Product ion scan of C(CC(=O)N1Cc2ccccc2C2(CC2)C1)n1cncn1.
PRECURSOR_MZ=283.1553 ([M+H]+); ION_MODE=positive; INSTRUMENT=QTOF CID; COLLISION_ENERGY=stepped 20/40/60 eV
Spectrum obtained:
115.054:11 127.055:17 128.062:100 141.070:6 143.086:35 186.092:3 214.123:91 283.156:21
CCS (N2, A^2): 170.6
